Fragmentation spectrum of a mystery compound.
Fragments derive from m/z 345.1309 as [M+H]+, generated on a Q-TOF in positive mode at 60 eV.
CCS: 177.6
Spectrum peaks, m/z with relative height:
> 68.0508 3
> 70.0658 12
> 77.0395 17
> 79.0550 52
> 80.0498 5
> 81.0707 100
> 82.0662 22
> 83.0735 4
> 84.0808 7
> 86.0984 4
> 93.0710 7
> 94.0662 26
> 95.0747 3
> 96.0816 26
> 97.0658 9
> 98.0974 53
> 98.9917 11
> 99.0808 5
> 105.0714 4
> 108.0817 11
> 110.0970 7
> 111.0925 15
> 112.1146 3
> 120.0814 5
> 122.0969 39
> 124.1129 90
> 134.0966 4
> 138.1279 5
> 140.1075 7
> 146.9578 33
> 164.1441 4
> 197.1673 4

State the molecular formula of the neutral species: C15H24N2O3S2. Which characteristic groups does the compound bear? tertiary amine; sulfonamide; piperidine; thiophene. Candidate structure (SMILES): CC1CCC(CN2CCC(NS(=O)(=O)c3cccs3)CC2)O1.
